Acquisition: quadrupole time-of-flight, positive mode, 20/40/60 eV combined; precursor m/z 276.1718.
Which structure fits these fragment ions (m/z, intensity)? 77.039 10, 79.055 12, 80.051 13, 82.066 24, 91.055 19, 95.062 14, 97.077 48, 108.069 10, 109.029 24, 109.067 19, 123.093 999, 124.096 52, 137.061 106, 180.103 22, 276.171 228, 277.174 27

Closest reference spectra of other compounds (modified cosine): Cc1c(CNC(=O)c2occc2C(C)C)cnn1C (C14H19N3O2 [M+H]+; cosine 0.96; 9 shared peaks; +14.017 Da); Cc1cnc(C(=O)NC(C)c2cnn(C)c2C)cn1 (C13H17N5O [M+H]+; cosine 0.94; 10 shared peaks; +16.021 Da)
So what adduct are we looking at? [M+H]+
Determine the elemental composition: C15H21N3O2
Structure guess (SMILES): Cc1nn(C)cc1C(C)NC(=O)c1occc1C(C)C
